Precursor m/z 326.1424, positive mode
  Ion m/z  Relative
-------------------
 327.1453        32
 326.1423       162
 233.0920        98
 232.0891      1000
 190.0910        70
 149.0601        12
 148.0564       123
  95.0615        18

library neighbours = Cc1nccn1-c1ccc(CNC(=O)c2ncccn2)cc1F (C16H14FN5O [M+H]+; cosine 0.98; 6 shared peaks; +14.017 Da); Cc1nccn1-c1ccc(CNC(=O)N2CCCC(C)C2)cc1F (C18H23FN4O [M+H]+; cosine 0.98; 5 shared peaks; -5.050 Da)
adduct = [M+H]+
neutral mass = 325.1339
candidate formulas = C9H23N7O2S2 (-1.1 ppm), C15H21FN3O2P (-1.3 ppm), C13H24FNO5S (-2.5 ppm), C11H24ClN5O2S (+3.7 ppm), C17H16FN5O (+3.8 ppm); 37 CHNOPSFCl formulas within 10 ppm
formula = C17H16FN5O
precursor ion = C17H17FN5O+
smiles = Cc1cnc(C(=O)NCc2ccc(-n3ccnc3C)c(F)c2)cn1
instrument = Bruker timsTOF Pro 2
collision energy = 40 eV
